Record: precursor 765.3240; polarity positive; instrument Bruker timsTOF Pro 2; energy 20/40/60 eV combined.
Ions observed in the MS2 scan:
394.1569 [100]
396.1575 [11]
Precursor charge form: [2M+Na]+. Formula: C20H25N3O2S. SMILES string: Cc1ccc(NC(=O)C2CCCN(C(=O)c3ccc(C(C)C)s3)C2)nc1.
